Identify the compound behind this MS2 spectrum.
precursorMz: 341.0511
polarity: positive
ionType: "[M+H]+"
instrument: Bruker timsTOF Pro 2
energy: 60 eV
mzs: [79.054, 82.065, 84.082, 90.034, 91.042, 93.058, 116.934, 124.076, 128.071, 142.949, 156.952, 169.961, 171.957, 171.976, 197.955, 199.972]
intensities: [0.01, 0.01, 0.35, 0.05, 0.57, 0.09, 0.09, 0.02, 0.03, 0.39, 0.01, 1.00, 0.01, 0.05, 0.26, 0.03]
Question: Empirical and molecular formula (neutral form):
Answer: C14H17BrN2O3
Question: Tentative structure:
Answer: Cc1c(Br)cncc1C(=O)N1CCCCC1CC(=O)O
